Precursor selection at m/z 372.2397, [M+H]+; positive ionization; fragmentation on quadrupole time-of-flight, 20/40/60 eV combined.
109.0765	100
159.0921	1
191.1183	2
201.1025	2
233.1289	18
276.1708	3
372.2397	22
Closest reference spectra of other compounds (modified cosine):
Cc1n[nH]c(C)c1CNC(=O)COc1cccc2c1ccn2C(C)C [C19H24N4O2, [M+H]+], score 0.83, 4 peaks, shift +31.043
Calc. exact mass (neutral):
371.2321
Candidate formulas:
C20H29N5O2 (+0.8 ppm), C20H37NOS2 (+2.1 ppm), C18H28F3N5 (+7.4 ppm); 29 CHNOPSFCl formulas within 10 ppm
Elemental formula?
C20H29N5O2
Annotated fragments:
233.1289 C13H17N2O2+, 109.0765 C6H9N2+
Give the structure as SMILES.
c1(C)c(CN(C)C(=O)C2C3CCC2(c2ccnn2CCOC)C3)cnn1C
